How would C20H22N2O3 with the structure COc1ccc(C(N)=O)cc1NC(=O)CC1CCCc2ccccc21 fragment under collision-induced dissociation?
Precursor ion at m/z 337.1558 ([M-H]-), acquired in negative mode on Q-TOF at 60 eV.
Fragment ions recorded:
m_z:134.025 abundance:100 annotation:C7H4NO2-; m_z:177.030 abundance:61 annotation:C8H5N2O3-; m_z:159.020 abundance:60 annotation:C8H3N2O2-; m_z:150.043 abundance:43 annotation:C7H6N2O2-; m_z:175.050 abundance:16 annotation:C9H7N2O2-; m_z:118.029 abundance:11 annotation:C7H4NO-; m_z:151.051 abundance:8 annotation:C7H7N2O2-; m_z:132.045 abundance:8 annotation:C8H6NO-; m_z:234.092 abundance:7 annotation:C16H12NO-; m_z:108.045 abundance:7 annotation:C6H6NO-; m_z:143.024 abundance:5 annotation:C8H3N2O-; m_z:259.087 abundance:4 annotation:C17H11N2O-; m_z:133.040 abundance:3 annotation:C7H5N2O-; m_z:107.039 abundance:3 annotation:C6H5NO-; m_z:174.044 abundance:3 annotation:C9H6N2O2-
CCS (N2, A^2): 188.2
